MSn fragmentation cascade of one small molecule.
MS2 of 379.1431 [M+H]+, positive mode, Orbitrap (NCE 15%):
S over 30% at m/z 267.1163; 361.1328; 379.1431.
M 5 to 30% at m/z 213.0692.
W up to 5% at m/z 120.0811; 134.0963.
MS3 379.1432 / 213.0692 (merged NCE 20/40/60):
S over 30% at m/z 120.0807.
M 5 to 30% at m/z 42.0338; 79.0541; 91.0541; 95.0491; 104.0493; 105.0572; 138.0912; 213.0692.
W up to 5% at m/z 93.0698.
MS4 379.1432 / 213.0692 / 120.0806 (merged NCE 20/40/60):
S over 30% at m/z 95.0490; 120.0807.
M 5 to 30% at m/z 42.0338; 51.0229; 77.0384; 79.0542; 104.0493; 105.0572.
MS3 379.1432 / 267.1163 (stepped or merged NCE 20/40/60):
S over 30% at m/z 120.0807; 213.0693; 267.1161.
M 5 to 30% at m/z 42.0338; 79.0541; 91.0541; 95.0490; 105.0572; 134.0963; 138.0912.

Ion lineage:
C17H23N4O4S+, minus C8H10N2O2 gives C9H13N2O2S+, minus CH3NO2S gives C8H10N+
C17H23N4O4S+, minus C4H4N2O2 gives C13H19N2O2S+
Identify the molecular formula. C17H22N4O4S. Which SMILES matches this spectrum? CN(C)c1cccc(S(=O)(=O)N2CCCC(n3cc(C(=O)O)cn3)C2)c1.
